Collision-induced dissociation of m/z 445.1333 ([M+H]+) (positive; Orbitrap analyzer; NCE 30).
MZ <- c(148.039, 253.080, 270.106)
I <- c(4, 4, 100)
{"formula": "C24H20N4O3S", "fragments": "270.106 C15H16N3S+, 253.080 C15H13N2S+, 148.039 C8H6NO2+", "smiles": "c1ccc(CN(C(=O)Cn2c(=O)oc3ccccc32)c2nc3c(C)c(C)ccc3s2)nc1"}
